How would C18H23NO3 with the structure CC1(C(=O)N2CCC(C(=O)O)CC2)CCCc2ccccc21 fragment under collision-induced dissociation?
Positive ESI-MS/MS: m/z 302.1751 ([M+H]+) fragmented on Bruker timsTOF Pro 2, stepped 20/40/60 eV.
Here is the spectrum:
abundant, >30%: 145.1018,302.1763
less abundant, 5-30%: 117.0706,91.0553,105.0708
low abundance, <5%: 115.0550,143.0864,112.0764,129.0706,116.0622,84.0820,128.0639
CCS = 169.1
